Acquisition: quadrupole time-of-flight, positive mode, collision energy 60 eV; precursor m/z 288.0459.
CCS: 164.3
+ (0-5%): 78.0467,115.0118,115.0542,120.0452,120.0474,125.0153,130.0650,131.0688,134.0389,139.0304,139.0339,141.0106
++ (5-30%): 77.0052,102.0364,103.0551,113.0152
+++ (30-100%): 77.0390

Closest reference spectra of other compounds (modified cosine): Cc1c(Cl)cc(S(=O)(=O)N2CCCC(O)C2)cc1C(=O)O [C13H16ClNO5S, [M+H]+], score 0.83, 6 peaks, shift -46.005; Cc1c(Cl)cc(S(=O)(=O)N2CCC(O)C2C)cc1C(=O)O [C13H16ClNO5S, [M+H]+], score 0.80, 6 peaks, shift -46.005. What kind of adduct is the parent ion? [M+H]+. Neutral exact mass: 287.0383. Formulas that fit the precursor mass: C10H8ClF2N5O (+0.3 ppm), C12H14ClNO3S (+1.2 ppm), C8H13ClF2N3O2P (-5.5 ppm), C7H14FN3O4S2 (-8.2 ppm), C11H11F2N3S2 (+8.3 ppm); 46 CHNOPSFCl formulas within 10 ppm. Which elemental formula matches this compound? C12H14ClNO3S. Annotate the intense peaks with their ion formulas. 141.0106 C7H6ClO+, 113.0152 C6H6Cl+, 102.0364 C4H8NS+, 77.0390 C6H5+, 77.0052 C2H5OS+. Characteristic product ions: 125.0153 = chlorobenzyl, 77.0390 = phenyl. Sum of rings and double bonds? 6. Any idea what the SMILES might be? O=C(O)C(c1cccc(Cl)c1)N1CCS(=O)CC1.
